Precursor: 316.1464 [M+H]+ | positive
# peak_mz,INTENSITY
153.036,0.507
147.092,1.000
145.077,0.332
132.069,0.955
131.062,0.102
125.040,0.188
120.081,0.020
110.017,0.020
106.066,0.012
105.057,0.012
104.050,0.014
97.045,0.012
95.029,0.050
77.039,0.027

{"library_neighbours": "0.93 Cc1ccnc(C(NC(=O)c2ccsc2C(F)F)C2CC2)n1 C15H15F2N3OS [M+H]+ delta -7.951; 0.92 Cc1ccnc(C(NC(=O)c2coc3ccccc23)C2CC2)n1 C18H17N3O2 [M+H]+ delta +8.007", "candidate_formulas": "C10H18FN9S (+0.4 ppm), C17H18FN3O2 (+2.6 ppm), C12H24F2NO4P (-6.3 ppm), C14H22FN3O2S (-8.1 ppm), C15H26NO2PS (-9.7 ppm); 35 CHNOPSFCl formulas within 10 ppm", "formula": "C17H18FN3O2", "fragments": "153.036 C8H6FO2+, 132.069 C8H8N2+, 125.040 C7H6FO+, 95.029 C6H4F+", "diagnostic_ions": "77.039 = phenyl", "smiles": "COc1cc(C(=O)NC(c2nccc(C)n2)C2CC2)ccc1F", "instrument": "Bruker timsTOF Pro 2", "collision_energy": "40 eV", "ccs": "176.4"}
